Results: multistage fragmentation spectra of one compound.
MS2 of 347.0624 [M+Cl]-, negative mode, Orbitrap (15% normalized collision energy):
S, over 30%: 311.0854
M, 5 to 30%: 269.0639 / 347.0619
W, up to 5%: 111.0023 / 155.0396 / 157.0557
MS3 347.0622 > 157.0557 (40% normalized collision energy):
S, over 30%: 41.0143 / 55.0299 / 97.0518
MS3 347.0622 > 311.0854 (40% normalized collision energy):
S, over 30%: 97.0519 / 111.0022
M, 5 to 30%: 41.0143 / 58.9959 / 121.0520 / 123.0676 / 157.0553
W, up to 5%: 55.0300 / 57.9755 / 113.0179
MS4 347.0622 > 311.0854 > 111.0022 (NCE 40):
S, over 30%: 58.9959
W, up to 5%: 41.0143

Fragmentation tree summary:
C10H16ClN8S2- -(C5H7ClN4S)-> C5H9N4S-
C10H16ClN8S2- -(ClH)-> C10H15N8S2- -(C6H12N6S)-> C4H3N2S-
Elemental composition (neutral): C10H16N8S2. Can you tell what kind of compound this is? Thiazoles. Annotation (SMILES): CN=C(NC#N)NCCSCc1csc(N=C(N)N)n1. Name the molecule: Tiotidine.
